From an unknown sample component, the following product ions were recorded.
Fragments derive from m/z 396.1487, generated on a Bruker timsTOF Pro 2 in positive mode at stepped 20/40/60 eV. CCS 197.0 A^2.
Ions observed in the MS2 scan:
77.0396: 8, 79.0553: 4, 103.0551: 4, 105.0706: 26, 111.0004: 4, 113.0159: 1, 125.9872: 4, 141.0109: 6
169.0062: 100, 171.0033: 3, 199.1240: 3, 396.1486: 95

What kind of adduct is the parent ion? [M+H]+
What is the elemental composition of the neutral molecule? C22H22ClN3O2
Elucidated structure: COc1ccc(C(=O)N2CCc3c(ncn3CCc3ccccc3)C2)cc1Cl
